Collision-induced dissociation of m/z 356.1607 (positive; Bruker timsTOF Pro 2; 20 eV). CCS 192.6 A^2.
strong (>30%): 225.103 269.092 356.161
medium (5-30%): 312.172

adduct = [M+H]+
candidate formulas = C19H21N3O4 (+0.6 ppm), C12H18F5N7 (-2.7 ppm), C13H23F2N3O6 (-5.8 ppm); 60 CHNOPSFCl formulas within 10 ppm
formula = C19H21N3O4
precursor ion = C19H22N3O4+
neutral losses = CO2 (carbon dioxide) to 312.172; C4H9NO (morpholine) to 269.092
smiles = Cc1ccc(CN2CCOCC2)cc1NC(=O)c1ccc(C(=O)O)nc1
name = 5-({2-methyl-5-[(morpholin-4-yl)methyl]phenyl}carbamoyl)pyridine-2-carboxylic acid
